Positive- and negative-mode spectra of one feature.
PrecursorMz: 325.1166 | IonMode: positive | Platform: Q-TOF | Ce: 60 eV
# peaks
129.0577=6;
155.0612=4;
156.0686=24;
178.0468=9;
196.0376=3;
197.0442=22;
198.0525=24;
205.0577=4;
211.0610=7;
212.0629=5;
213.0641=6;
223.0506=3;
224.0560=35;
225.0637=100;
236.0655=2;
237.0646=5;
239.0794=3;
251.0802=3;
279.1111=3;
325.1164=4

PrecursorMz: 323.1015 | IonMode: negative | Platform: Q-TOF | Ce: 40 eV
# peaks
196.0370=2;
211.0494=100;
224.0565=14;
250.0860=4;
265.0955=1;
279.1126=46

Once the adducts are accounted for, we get 324.1093 from 325.1166 as [M+H]+; 324.1088 from 323.1015 as [M-H]-.
{"formula": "C16H15F3N2O2", "fragments": "from the [M+H]+ precursor, 225.0637 C11H8F3N2+, 224.0560 C11H7F3N2+, 198.0525 C10H7F3N+, 197.0442 C10H6F3N+, 156.0686 C10H8N2+", "smiles": "CC1(C(=O)O)CCN(c2ccnc3cc(C(F)(F)F)ccc23)C1"}
